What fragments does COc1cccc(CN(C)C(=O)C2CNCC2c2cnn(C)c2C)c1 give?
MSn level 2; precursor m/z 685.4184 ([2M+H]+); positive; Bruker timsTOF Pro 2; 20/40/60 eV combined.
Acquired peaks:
'121.0658': 8 C8H9O+; '152.1081': 5 C9H14NO+; '162.1007': 6 C9H12N3+; '192.1148': 10 C10H14N3O+; '343.2116': 100 C19H27N4O2+
Ion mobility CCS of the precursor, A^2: 265.3
